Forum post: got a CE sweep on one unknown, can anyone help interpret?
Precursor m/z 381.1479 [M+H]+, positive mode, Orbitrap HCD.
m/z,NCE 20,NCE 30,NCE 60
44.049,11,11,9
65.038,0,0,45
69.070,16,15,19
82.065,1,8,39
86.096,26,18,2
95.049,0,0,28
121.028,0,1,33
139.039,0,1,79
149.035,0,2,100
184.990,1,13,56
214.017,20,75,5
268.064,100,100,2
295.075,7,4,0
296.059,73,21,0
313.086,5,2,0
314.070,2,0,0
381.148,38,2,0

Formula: C18H24N2O5S. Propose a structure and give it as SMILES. C=CCC(C)NC(=O)C1CCN(S(=O)(=O)c2ccc(C(=O)O)cc2)CC1.
